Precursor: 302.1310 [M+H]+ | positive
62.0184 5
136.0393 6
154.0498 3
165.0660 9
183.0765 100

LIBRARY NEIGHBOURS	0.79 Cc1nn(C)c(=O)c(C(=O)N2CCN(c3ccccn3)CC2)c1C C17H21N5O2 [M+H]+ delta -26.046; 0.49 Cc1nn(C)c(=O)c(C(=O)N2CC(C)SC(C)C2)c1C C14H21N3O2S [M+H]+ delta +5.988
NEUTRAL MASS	301.1227
FORMULA	C16H16FN3O2
GROUPS	amide, benzene ring, aryl fluoride
SMILES	Cc1nn(C)c(=O)c(C(=O)N2CCc3cccc(F)c32)c1C
INSTRUMENT	Orbitrap ID-X
COLLISION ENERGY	NCE 30%
